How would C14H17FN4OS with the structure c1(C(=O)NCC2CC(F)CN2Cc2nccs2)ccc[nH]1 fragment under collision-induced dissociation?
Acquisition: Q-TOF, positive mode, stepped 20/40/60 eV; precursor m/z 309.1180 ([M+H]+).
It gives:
      m/z Rel. Int.
===================
   94.029      28.4
   98.007      26.7
  131.099      57.9
  199.071      48.7
  216.097      57.6
  224.120      63.5
  242.077      33.0
  309.119     100.0
CCS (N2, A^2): 166.9
